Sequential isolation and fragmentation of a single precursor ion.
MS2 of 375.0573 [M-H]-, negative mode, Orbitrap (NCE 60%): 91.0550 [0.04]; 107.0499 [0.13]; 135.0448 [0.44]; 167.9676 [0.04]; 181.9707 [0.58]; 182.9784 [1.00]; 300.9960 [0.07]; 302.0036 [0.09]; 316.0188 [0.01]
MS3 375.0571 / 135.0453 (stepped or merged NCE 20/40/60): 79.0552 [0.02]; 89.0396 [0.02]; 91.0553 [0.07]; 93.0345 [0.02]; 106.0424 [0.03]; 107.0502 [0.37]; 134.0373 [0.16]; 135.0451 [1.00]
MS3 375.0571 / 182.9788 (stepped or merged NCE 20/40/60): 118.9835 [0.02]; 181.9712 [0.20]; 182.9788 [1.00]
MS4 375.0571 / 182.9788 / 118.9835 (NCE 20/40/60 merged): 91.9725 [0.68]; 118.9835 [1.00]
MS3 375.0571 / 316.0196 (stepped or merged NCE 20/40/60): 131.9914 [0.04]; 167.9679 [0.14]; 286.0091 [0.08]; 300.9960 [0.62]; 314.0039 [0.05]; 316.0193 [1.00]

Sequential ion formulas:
C18H16ClN2O3S-, minus C10H9ClN2OS gives C8H7O2-
C18H16ClN2O3S-, minus C11H12O3 gives C7H4ClN2S-
C18H16ClN2O3S-, minus C2H5NO gives C16H11ClNO2S-
Q: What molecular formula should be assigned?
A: C18H17ClN2O3S
Q: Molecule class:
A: Benzene and substituted derivatives / Methoxybenzenes
Q: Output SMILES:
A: COc1ccc(CCC(=O)Nc2nc3ccc(Cl)cc3s2)cc1OC
